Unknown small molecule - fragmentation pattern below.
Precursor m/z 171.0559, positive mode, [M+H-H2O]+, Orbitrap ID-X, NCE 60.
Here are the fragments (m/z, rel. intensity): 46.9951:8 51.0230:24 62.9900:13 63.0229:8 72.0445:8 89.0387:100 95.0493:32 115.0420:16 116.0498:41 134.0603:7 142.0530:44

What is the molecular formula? C10H8N2O2. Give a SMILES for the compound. O=C(O)c1ccn(-c2ccccc2)n1. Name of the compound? 1-phenyl-1H-pyrazole-3-carboxylic acid.
